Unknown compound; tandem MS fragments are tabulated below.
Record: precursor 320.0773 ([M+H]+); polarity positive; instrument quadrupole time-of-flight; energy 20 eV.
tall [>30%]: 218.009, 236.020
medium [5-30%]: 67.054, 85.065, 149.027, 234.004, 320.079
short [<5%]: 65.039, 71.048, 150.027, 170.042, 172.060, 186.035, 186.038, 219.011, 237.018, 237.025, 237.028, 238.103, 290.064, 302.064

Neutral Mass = 319.0690
Precursor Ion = C13H16F2NO4S+
Fragments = 236.020 C8H8F2NO3S+, 234.004 C8H6F2NO3S+, 218.009 C8H6F2NO2S+, 149.027 C5H9O3S+, 67.054 C5H7+
Formula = C13H15F2NO4S
Rdbe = 6
Smiles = c1cc(NC(=O)C(F)F)ccc1S(=O)(=O)CC1CCCO1
